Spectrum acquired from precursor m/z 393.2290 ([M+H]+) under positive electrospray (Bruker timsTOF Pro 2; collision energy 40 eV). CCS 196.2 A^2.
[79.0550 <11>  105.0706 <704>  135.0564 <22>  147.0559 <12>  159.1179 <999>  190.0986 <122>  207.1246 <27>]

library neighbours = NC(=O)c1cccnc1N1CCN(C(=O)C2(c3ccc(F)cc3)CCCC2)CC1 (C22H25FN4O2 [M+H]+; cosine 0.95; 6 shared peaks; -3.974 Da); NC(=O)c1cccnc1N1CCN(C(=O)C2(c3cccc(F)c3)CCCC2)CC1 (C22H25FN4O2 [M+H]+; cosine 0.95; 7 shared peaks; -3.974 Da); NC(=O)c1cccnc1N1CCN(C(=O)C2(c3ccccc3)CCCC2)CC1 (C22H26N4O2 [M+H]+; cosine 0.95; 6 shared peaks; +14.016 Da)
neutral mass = 392.2212
formula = C23H28N4O2
fragments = 190.0986 C10H12N3O+, 159.1179 C12H15+, 105.0706 C8H9+
smiles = C1CN(C(=O)C2(c3cccc(C)c3)CCCC2)CCN1c1ncccc1C(N)=O
